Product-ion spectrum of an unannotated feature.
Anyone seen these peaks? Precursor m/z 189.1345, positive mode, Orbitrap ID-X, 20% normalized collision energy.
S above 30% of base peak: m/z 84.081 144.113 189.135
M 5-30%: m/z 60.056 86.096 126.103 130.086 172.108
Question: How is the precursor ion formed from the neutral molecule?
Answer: [M+H]+
Question: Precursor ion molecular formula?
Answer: C7H17N4O2+
Question: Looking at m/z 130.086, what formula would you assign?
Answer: C6H12NO2+
Question: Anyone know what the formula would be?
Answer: C7H16N4O2
Question: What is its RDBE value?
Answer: 2
Question: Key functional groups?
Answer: carboxylic acid, primary amine, guanidine
Question: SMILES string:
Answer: NC(N)=NCCCCC(N)C(=O)O
Question: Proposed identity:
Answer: L-Homoarginine
Question: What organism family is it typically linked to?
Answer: Fabaceae
